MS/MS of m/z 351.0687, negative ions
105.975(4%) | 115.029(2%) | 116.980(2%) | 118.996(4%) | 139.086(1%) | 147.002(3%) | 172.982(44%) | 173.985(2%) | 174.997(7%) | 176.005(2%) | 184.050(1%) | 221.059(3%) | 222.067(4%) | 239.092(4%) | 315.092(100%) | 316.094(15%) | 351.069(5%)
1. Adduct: [M-H]-
2. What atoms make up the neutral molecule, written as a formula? C15H17ClN4O2S
3. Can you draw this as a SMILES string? CC(=O)NC1CCN(C(=O)c2c[nH]nc2-c2ccc(Cl)s2)CC1
4. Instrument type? Bruker timsTOF Pro 2
5. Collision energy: 40 eV
6. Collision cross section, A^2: 181.6
